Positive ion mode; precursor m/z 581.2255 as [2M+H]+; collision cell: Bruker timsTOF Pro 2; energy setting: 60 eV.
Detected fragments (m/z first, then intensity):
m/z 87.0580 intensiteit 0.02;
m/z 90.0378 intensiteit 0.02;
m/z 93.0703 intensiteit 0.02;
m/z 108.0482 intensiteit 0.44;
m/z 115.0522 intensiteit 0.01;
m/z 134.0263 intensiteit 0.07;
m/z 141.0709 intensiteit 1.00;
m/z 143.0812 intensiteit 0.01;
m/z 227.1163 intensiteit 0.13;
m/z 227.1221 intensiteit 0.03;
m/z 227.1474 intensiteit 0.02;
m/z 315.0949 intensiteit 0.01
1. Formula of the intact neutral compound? C15H18N2O2S
2. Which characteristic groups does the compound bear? urea; benzene ring
3. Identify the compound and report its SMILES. CS(=O)CCNC(=O)NCc1ccc2ccccc2c1
